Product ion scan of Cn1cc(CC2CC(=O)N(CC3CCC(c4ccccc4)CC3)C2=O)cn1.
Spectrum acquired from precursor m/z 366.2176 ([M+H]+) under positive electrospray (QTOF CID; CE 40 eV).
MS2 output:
91.0543, 0.23 (C7H7+)
95.0604, 1.00 (C5H7N2+)
105.0700, 0.03 (C8H9+)
117.0701, 0.04 (C9H9+)
121.0769, 0.03 (C7H9N2+)
131.0860, 0.04 (C10H11+)
149.0717, 0.11 (C8H9N2O+)
177.0658, 0.04 (C9H9N2O2+)
194.0930, 0.61 (C9H12N3O2+)
206.0929, 0.03 (C10H12N3O2+)
288.1709, 0.09 (C16H22N3O2+)
366.2179, 0.13 (C22H28N3O2+)
